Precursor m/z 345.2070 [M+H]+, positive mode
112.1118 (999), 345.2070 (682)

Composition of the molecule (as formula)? C22H24N4
Precursor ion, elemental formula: C22H25N4+
Formula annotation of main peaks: 112.1118 C7H14N+
Compute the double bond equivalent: 13
What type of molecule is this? Organoheterocyclic compounds > Azoles
In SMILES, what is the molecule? c1ccc(-c2cn3c4ccccc4nc3n2CCN2CCCCC2)cc1
Instrument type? Orbitrap ID-X
Which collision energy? NCE 20%
